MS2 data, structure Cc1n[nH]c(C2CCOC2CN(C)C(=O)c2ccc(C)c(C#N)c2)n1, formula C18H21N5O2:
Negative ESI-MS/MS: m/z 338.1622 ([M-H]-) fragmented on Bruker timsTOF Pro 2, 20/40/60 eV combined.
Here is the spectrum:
<mz>116.050 122.071 134.073 136.090 160.039 173.072 338.162</mz>
<I>45 5 21 2 2 27 100</I>
